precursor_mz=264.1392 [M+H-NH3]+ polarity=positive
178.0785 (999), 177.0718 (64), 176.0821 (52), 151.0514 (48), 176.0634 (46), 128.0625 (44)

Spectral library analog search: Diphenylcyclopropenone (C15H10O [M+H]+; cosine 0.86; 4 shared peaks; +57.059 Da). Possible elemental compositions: C10H22ClFN6 (+2.2 ppm), C18H20N2O (+3.2 ppm), C13H20F4N2 (+7.9 ppm); 14 CHNOPSFCl formulas within 10 ppm. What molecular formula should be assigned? C18H20N2O. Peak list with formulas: 178.0785 C14H10+; 177.0718 C14H9+; 176.0634 C14H8+. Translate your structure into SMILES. NCCCC(=O)N1Cc2ccccc2-c2ccccc2C1. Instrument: Bruker timsTOF Pro 2. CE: 60 eV.
